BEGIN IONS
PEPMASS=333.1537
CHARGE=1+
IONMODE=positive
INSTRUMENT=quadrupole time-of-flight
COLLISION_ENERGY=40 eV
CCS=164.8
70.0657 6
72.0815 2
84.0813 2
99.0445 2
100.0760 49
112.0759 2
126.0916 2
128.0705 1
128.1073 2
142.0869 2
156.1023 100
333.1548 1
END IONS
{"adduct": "[M+H]+", "neutral_mass": "332.1460", "formula": "C14H19F3N4O2", "smiles": "FC(F)(F)c1cc(C)nc(NCC23COCCN2CCOC3)n1", "name": "N-({hexahydro-1H-[1,4]oxazino[3,4-c][1,4]oxazin-9a-yl}methyl)-4-methyl-6-(trifluoromethyl)pyrimidin-2-amine"}
